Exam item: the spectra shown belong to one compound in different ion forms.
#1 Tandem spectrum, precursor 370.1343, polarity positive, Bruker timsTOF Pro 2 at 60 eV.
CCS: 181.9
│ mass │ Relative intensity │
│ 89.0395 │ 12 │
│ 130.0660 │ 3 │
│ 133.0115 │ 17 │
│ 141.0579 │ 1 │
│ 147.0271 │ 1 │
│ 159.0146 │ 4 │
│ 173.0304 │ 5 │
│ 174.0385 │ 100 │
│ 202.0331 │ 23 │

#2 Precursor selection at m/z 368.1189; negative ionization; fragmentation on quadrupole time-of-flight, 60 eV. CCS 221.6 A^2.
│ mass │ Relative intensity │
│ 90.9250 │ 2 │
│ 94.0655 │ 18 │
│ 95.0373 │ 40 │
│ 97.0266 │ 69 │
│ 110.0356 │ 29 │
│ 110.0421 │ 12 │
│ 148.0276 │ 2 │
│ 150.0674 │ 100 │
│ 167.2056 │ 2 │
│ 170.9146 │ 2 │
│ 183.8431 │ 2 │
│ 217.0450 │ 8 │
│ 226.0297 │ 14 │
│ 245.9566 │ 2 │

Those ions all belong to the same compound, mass 369.1270 from 370.1343 as [M+H]+, 369.1262 from 368.1189 as [M-H]-.
1. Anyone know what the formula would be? C18H19N5O2S
2. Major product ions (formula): from the [M+H]+ precursor, 202.0331 C11H8NOS+, 174.0385 C10H8NS+, 173.0304 C10H7NS+, 159.0146 C9H5NS+, 89.0395 C7H5+
3. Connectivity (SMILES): Cc1nc(-c2ccc(C(=O)N3CCCCC3c3nc(=O)[nH][nH]3)cc2)cs1
